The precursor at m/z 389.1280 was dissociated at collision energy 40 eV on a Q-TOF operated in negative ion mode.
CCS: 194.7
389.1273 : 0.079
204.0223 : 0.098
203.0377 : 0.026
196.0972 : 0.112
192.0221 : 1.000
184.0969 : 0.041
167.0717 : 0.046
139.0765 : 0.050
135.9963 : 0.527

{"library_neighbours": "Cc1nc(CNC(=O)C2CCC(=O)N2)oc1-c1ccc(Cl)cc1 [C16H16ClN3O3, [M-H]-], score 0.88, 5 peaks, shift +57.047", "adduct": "[M-H]-", "neutral_mass": "390.1346", "formula": "C20H23ClN2O4", "fragments": "204.0223 C11H7ClNO-; 196.0972 C10H14NO3-; 192.0221 C10H7ClNO-; 167.0717 C9H11O3-; 139.0765 C8H11O2-", "smiles": "Cc1nc(CNC(=O)CC2CCC(C(=O)O)CC2)oc1-c1ccc(Cl)cc1"}
